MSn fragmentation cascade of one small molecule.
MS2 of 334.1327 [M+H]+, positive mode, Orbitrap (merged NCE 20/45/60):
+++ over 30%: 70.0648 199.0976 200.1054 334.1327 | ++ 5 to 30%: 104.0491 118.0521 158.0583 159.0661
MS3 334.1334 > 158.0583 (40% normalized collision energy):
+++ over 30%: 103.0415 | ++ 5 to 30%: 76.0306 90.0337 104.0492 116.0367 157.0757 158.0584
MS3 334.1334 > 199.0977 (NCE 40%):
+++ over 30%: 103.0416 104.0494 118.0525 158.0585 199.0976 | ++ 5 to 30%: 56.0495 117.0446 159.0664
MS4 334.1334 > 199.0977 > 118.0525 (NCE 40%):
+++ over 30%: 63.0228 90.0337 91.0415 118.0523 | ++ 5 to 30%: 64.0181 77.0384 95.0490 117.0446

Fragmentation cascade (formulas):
C15H20N5O2S+ -(C7H14NO2S)-> C8H6N4+
C15H20N5O2S+ -(C4H9NO2S)-> C11H11N4+
What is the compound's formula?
C15H19N5O2S
What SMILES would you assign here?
C=CCNc1n[nH]c(-c2cccc(S(=O)(=O)N3CCCC3)c2)n1
